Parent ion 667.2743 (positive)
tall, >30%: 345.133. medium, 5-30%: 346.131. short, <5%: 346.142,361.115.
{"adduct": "[2M+Na]+", "neutral_mass": "322.1430", "formula": "C18H18N4O2", "fragments": "345.133 C18H18N4NaO2+", "instrument": "Bruker timsTOF Pro 2", "collision_energy": "40 eV", "ccs": "260.1"}
